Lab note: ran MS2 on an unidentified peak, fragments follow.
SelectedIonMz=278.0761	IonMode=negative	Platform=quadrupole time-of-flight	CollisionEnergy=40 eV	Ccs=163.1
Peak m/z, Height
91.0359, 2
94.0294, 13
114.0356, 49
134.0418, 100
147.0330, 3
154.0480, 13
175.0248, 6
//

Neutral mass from [M-H]-: 278.0761 + 1.0073 = 279.0834 Da.
30 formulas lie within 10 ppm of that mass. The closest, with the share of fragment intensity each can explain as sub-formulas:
C10H12F3N3O3 +1.1 ppm, 100%
C13H11F2N3O2 +5.2 ppm, 100%
C10H15F2N3O2S -6.9 ppm, 100%
C11H19FNO2PS -8.7 ppm, 99%
NOTE: C10H12F3N3O3 and C13H11F2N3O2 tie on coverage -> reporting C10H12F3N3O3 (+1.1 ppm, RDBE 5)
Interpreting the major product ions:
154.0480 C5H7F3NO-, loss of C5H4N2O2
134.0418 C5H6F2NO-, loss of C5H5FN2O2
114.0356 C5H5FNO-, loss of C5H6F2N2O2
94.0294 C5H4NO-, loss of C5H7F3N2O2
Structural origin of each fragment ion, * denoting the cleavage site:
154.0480 *NC(=O)CC(C)C(F)(F)F
Match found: C10H12F3N3O3 / CC(CC(=O)Nc1ccn(CC(=O)O)n1)C(F)(F)F
